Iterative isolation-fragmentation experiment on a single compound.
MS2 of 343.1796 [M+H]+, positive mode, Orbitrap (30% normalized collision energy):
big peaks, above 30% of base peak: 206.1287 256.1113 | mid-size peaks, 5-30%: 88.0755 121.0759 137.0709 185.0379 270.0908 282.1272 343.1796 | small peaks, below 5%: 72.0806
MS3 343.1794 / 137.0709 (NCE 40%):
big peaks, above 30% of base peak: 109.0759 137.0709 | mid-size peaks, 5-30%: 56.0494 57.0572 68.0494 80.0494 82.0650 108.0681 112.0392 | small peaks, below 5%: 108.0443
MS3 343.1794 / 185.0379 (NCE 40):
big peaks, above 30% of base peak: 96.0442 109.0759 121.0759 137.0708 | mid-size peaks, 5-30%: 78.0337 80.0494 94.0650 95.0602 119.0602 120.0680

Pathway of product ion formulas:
C15H27N4O3S+, minus C8H18N2O gives C7H9N2O2S+
formula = C15H26N4O3S
smiles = CCN(CC)S(=O)(=O)c1ccc(N2CCN(CCO)CC2)nc1
